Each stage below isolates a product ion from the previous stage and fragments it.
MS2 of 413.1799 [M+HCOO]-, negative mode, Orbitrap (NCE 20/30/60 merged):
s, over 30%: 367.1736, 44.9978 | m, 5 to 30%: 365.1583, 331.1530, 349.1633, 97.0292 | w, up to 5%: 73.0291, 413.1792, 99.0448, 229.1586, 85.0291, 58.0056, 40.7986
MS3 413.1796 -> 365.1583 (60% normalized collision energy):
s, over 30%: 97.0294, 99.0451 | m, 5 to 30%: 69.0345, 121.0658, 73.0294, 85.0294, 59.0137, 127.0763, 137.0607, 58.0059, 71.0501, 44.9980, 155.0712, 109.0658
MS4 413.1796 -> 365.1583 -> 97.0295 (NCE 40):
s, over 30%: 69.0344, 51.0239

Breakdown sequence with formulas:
C20H29O9- -(CH4O2)-> C19H25O7- -(C14H20O5)-> C5H5O2-
Question: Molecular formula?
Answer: C19H28O7
Question: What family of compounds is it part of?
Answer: Terpene lactones
Question: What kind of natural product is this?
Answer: Terpenoids > Triterpenoids > Quassinoids
Question: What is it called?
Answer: Longilactone, delta-4(18)-Isomer, 2alpha-alcoho
Question: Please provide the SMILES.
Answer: C=C1CC(O)C(O)C2(C)C1C(O)C1OC(=O)C3C(C)C(O)C(O)C2C13C
